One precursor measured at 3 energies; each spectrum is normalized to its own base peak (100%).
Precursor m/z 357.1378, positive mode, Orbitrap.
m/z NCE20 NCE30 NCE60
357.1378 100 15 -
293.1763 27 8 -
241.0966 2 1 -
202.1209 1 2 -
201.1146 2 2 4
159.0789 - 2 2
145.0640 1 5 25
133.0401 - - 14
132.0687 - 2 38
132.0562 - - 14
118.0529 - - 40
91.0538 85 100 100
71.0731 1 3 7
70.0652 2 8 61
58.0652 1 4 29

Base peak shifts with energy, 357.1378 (C18H21N4O2S+) first, then 91.0538 (C7H7+) at the top of the ramp.
- How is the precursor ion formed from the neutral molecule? [M+H]+
- MS2 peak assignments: 132.0687 C8H8N2+; 132.0562 C7H6N3+; 118.0529 C7H6N2+; 91.0538 C7H7+; 70.0652 C4H8N+; 58.0652 C3H8N+
- Give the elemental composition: C18H20N4O2S
- Candidate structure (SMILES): CN(C1CCN(c2ccc(C#N)nc2)C1)S(=O)(=O)Cc1ccccc1
